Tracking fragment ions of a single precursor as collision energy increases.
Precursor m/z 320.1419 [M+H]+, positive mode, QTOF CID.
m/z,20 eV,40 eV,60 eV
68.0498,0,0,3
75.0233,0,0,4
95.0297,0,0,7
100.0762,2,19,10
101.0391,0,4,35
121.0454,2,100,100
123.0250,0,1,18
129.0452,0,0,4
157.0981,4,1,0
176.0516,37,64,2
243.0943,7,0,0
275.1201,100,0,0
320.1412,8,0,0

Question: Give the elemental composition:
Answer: C16H18FN3O3
Question: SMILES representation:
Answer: COC1CC(C(N)=O)N(Cc2ncc(-c3cccc(F)c3)o2)C1
